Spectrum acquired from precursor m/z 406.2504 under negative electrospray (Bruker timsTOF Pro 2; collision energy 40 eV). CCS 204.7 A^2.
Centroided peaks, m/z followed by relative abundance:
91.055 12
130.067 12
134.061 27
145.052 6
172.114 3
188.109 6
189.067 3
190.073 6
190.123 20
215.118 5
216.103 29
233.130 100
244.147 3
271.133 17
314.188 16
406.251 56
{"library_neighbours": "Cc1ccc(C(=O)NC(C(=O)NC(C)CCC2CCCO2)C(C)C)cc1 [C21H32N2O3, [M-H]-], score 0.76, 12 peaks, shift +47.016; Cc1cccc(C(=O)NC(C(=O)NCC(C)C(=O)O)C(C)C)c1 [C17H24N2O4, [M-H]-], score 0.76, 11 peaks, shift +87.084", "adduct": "[M-H]-", "candidate_formulas": "C25H33N3O2 (+1.0 ppm), C18H30FN9O (+4.8 ppm), C20H31F2N7 (-7.9 ppm); 36 CHNOPSFCl formulas within 10 ppm", "formula": "C25H33N3O2", "fragments": "314.188 C18H24N3O2-, 271.133 C15H17N3O2-, 233.130 C13H17N2O2-, 216.103 C13H14NO2-, 190.123 C12H16NO-, 134.061 C8H8NO-, 130.067 C9H8N-, 91.055 C7H7-", "rdbe": "11", "smiles": "Cc1cccc(C(=O)NC(C(=O)NCc2ccccc2CN2CCCC2)C(C)C)c1"}
